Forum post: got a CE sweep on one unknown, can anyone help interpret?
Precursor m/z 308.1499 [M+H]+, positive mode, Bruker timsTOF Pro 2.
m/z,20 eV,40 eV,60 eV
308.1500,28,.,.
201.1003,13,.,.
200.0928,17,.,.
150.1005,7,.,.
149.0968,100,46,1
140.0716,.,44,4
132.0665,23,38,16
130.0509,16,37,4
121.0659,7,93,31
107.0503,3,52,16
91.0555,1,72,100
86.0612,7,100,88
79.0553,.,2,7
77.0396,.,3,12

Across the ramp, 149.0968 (C10H13O+) is the base peak at the low end and 91.0555 (C7H7+) at the high end.
Q: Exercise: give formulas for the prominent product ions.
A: 201.1003 C9H15NO4+, 200.0928 C9H14NO4+, 149.0968 C10H13O+, 140.0716 C7H10NO2+, 132.0665 C5H10NO3+, 130.0509 C5H8NO3+, 121.0659 C8H9O+, 107.0503 C7H7O+
Q: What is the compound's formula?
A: C16H21NO5
Q: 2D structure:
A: CCC(Oc1ccccc1C)C(=O)N1CCOC(C(=O)O)C1
